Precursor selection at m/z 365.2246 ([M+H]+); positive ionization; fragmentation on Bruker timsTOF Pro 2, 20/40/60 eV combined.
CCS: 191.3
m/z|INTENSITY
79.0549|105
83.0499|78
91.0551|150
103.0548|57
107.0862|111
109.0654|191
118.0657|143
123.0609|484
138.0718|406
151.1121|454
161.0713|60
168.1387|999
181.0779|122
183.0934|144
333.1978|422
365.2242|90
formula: C20H29FN2O3
fragments: 333.1978 C19H26FN2O2+; 168.1387 C10H18NO+; 151.1121 C10H15O+; 138.0718 C8H9FN+; 123.0609 C8H8F+
smiles: COCc1cc(CNC(=O)NC2CCC3(CCOCC3)CC2)ccc1F
name: 3-{[4-fluoro-3-(methoxymethyl)phenyl]methyl}-1-{3-oxaspiro[5.5]undecan-9-yl}urea
